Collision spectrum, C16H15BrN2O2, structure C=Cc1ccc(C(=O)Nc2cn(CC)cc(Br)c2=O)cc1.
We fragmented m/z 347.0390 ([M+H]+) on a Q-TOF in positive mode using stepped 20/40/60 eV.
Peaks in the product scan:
> 131.050 ... 100
> 103.055 ... 41
> 329.029 ... 23
> 347.040 ... 19
> 77.039 ... 17
> 300.998 ... 8
> 222.079 ... 4
> 102.047 ... 2
Collision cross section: 175.0
